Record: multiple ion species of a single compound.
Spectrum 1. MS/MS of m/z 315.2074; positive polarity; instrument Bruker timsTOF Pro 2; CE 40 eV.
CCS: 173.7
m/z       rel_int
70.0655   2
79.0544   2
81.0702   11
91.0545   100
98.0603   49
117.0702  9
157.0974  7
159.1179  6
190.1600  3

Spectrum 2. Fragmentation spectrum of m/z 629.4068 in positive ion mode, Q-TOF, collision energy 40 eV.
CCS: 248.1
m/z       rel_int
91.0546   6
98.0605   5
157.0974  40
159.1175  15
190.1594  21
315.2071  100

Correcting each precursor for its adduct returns 314.2001 from 315.2074 as [M+H]+, 314.1998 from 629.4068 as [2M+H]+.
Question: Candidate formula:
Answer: C19H26N2O2
Question: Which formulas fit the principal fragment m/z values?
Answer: from the [M+H]+ precursor, 157.0974 C7H13N2O2+; 117.0702 C9H9+; 98.0603 C5H8NO+; 91.0545 C7H7+; 81.0702 C6H9+
Question: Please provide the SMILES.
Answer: C1(C(=O)N(C)C2CCCCC2c2ccccc2)CCCC(=O)N1
Question: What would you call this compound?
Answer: N-methyl-6-oxo-N-(2-phenylcyclohexyl)piperidine-2-carboxamide
